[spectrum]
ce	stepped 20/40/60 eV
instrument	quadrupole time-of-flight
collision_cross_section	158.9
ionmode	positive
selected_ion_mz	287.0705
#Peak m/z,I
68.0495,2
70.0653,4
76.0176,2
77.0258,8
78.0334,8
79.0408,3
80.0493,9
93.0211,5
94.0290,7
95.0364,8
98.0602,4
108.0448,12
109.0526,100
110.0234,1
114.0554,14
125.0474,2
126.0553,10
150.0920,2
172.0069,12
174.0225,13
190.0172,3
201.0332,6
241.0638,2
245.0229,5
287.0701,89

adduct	[M+H]+
formula	C11H14N2O5S
smiles	C=CCN(CC(=O)O)S(=O)(=O)c1ccc(OC)nc1
